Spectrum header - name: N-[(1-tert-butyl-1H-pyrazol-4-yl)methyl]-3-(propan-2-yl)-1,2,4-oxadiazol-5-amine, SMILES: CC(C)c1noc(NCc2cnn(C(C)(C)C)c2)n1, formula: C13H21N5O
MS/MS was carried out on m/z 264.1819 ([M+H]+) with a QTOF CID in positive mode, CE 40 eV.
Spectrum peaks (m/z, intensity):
81.045 999
86.035 34
124.051 132
128.083 203
Ion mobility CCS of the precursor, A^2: 168.7
